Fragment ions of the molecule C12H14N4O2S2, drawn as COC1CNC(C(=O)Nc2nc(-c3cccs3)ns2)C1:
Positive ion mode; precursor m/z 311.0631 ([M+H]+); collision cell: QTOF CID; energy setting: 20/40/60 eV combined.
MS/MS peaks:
+ [<5%]:
75.0022; 108.9988; 110.0064
++ [5-30%]:
141.9787
+++ [>30%]:
68.0506 [C4H6N+]; 100.0764 [C5H10NO+]; 184.0005 [C6H6N3S2+]; 311.0639 [C12H15N4O2S2+]
